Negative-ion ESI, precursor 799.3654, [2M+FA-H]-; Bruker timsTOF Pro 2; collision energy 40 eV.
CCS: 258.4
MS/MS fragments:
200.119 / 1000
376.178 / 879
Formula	C21H23N5O2
Rdbe	13
Groups	amide; urea; benzene ring; piperidine; imidazole
Smiles	NC(=O)c1ccc(CNC(=O)N2CCC(c3nc4ccccc4[nH]3)CC2)cc1
